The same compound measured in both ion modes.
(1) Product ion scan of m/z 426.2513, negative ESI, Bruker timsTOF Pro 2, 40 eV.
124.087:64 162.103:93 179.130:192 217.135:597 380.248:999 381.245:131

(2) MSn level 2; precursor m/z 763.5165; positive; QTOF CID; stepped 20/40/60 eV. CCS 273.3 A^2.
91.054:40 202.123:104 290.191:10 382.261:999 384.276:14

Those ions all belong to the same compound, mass 381.2531 from 426.2513 as [M+HCOO]-; 381.2546 from 763.5165 as [2M+H]+.
Which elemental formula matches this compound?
C22H31N5O
MS2 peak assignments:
from the [M+HCOO]- precursor, 380.248 C22H30N5O-; 217.135 C13H17N2O-; 179.130 C9H15N4-; 162.103 C9H12N3-; 124.087 C6H10N3-
Assigned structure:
CC(C)c1nnc2n1CC(NC(=O)C1CCN(Cc3ccccc3)CC1)CC2
